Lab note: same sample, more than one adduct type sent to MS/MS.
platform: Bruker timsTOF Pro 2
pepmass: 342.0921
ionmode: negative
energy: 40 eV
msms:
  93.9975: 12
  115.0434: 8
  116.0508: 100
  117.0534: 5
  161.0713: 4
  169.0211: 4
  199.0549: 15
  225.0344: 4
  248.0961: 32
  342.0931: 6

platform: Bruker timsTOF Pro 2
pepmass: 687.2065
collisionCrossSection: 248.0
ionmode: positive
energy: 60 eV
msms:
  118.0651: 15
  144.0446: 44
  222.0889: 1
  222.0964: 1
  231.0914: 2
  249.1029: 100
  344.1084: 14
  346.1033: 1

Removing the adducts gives 343.0994 from 342.0921 as [M-H]-, 343.0996 from 687.2065 as [2M+H]+.
Question: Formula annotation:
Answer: C17H17N3O3S
Question: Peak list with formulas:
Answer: from the [2M+H]+ precursor, 249.1029 C16H13N2O+; 144.0446 C9H6NO+; 118.0651 C8H8N+
Question: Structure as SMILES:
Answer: CNS(=O)(=O)c1cc(NC(=O)c2ccc3[nH]ccc3c2)ccc1C
